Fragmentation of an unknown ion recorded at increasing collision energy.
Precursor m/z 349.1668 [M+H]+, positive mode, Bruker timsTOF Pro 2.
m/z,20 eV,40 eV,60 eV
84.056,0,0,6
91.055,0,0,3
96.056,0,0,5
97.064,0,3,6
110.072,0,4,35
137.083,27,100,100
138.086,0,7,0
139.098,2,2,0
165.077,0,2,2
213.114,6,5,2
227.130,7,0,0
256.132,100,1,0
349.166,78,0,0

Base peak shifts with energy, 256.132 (C16H18NO2+) first, then 137.083 (C6H9N4+) at the top of the ramp.
1. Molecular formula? C20H20N4O2
2. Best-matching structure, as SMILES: Cc1nnc2n1CCN(C(=O)C(Oc1ccccc1)c1ccccc1)C2
